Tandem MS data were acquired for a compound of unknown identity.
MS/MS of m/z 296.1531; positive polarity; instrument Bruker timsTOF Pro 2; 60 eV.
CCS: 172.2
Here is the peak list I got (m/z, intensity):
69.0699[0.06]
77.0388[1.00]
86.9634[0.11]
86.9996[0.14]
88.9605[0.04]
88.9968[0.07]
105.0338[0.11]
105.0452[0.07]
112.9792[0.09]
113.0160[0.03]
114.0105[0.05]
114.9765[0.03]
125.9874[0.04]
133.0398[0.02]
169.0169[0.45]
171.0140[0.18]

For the [M+H]+ case the neutral comes to 296.1531 - 1.0073 = 295.1458 Da.
Formula: C15H22ClN3O, +2.3 ppm, RDBE 6 (one of 21 candidates at 10 ppm).
Diagnostic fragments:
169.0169 C7H6ClN2O+, loss of C8H17N
105.0452 C6H5N2+, loss of C9H18ClNO
69.0699 C5H9+, loss of C10H14ClN3O
Likely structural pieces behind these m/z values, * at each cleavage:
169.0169 *C(=O)c1[nH]nc(C2CC2)c1Cl
105.0452 *c1[nH]nc(C2CC2)c1*
The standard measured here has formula C15H22ClN3O and structure O=C(NC1CCCCCCC1)c1[nH]nc(C2CC2)c1Cl.
